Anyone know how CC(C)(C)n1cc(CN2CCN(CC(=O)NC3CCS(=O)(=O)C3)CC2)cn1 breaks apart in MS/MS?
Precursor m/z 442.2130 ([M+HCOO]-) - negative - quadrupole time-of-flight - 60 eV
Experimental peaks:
63.963 71 O2S-
64.971 13 HO2S-
78.987 93 CH3O2S-
82.030 6 C4H4NO-
116.999 12
123.091 7 C7H11N2-
142.098 36 C6H12N3O-
196.145 19 C10H18N3O-
211.128 6
278.201 24
278.221 8
304.216 100 C16H26N5O-
CCS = 207.0
